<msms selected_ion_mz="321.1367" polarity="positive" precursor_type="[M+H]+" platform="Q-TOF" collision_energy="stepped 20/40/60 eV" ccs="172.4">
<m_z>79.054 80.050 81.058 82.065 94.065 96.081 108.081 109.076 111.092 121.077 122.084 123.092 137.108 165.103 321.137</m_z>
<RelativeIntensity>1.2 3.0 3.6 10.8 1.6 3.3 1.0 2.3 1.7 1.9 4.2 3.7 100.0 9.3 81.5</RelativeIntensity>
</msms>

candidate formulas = C15H17FN4O3 (+3.0 ppm), C10H15F3N8O (-8.3 ppm), C8H22F2N6OS2 (+9.3 ppm); 50 CHNOPSFCl formulas within 10 ppm
formula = C15H17FN4O3
fragments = 165.103 C9H13N2O+; 137.108 C8H13N2+; 123.092 C7H11N2+; 122.084 C7H10N2+
smiles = Cc1nn(C)c(C)c1C(C)C(=O)Nc1ccc(F)cc1[N+](=O)[O-]
name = N-(4-fluoro-2-nitrophenyl)-2-(1,3,5-trimethyl-1H-pyrazol-4-yl)propanamide
